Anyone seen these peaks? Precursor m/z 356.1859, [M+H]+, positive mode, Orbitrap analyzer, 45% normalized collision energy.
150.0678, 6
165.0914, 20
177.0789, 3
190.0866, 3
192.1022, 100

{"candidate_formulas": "C21H25NO4 (+0.7 ppm), C19H27F2NOS (+1.4 ppm), C22H21N5 (-3.0 ppm), C15H26N5O3P (+3.7 ppm); 21 CHNOPSFCl formulas within 5 ppm", "formula": "C21H25NO4", "fragments": "192.1022 C11H14NO2+; 165.0914 C10H13O2+; 150.0678 C9H10O2+", "rdbe": "10", "class": "Alkaloids and derivatives > Protoberberine alkaloids and derivatives", "smiles": "COc1cc2c(cc1OC)C1Cc3ccc(OC)c(OC)c3CN1CC2", "name": "Rotundine", "reported_from": "Corydalis cava, Stephania venosa and others"}
